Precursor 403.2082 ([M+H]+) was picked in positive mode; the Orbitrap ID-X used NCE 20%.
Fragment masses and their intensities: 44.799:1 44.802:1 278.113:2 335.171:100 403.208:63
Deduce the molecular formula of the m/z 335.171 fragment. C16H23N4O4+
What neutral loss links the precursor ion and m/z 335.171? C3H4N2
Molecular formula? C19H26N6O4
Which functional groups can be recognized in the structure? amide, methoxy, imidazole, pyrimidine
Best-matching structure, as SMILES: COCCCn1c(C(=O)NCCCn2ccnc2)cc2c(=O)n(C)c(=O)n(C)c21
